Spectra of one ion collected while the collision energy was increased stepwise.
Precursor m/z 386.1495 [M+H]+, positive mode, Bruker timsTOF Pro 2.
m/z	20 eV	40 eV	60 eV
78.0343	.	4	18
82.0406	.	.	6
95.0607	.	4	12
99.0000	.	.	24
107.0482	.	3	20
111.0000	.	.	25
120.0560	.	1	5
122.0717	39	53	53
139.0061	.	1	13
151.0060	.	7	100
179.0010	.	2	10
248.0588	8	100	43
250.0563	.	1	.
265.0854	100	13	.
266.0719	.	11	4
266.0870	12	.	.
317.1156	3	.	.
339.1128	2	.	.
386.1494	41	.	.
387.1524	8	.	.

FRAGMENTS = 265.0854 C12H14ClN4O+; 248.0588 C12H11ClN3O+; 122.0717 C6H8N3+; 111.0000 C6H4Cl+; 95.0607 C5H7N2+; 78.0343 C5H4N+
FORMULA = C18H20ClN7O
SMILES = C(C)Cc1nc(C(=O)NC2(c3nnc[nH]3)CCC2)nn1-c1ccccc1Cl
NAME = 1-(2-chlorophenyl)-5-propyl-N-[1-(4H-1,2,4-triazol-3-yl)cyclobutyl]-1H-1,2,4-triazole-3-carboxamide
